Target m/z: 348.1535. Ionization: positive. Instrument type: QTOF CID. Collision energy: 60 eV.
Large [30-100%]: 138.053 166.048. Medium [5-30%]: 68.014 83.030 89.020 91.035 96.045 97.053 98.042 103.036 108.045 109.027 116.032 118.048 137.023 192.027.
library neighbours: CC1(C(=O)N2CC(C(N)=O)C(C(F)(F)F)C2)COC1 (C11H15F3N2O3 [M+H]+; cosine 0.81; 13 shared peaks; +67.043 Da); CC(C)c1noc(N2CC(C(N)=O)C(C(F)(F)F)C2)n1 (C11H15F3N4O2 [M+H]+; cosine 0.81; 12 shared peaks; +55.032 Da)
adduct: [M+H]+
neutral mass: 347.1457
candidate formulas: C15H20F3N3O3 (+1.6 ppm), C10H23F2N5O4S (+6.7 ppm), C8H23F2N9S2 (-6.8 ppm), C18H25N3S2 (-8.0 ppm); 61 CHNOPSFCl formulas within 10 ppm
formula: C15H20F3N3O3
fragments: 166.048 C6H7F3NO+, 138.053 C5H7F3N+, 103.036 C5H5F2+
rdbe: 6
smiles: CCC(CC)c1cc(C(=O)N2CC(C(N)=O)C(C(F)(F)F)C2)on1
name: (3S,4S)-1-[3-(pentan-3-yl)-1,2-oxazole-5-carbonyl]-4-(trifluoromethyl)pyrrolidine-3-carboxamide
